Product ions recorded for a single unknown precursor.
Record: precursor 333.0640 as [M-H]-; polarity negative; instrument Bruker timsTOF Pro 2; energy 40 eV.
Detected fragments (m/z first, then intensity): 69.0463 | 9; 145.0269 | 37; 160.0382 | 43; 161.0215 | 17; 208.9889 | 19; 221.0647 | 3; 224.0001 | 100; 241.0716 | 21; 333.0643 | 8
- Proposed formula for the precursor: C12H12F3N4O2S-
- Base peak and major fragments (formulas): 224.0001 C7H5F3NO2S-, 208.9889 C7H4F3O2S-, 145.0269 C7H4F3-
- What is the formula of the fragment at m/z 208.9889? C7H4F3O2S-
- Anyone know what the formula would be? C12H13F3N4O2S
- how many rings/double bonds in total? 7
- Anyone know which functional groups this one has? sulfonamide, benzene ring, trifluoromethyl
- Give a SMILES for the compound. CCn1cnnc1CNS(=O)(=O)c1ccc(C(F)(F)F)cc1
